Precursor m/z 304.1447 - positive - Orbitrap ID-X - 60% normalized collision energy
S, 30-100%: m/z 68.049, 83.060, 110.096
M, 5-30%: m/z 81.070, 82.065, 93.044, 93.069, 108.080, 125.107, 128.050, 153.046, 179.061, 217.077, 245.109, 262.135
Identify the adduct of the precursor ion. [M+H]+
Candidate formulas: C19H17N3O (+0.9 ppm), C9H15F2N9O (+2.2 ppm), C16H18FN3O2 (-2.9 ppm), C9H23FN3O5P (+4.9 ppm); 14 CHNOPSFCl formulas within 5 ppm
Neutral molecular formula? C16H18FN3O2
RDBE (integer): 9
Contained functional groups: amide; benzene ring; pyrrolidine; aryl fluoride
Candidate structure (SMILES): CC(=O)N1CC2CC(C)N(c3nc4ccc(F)cc4o3)C2C1
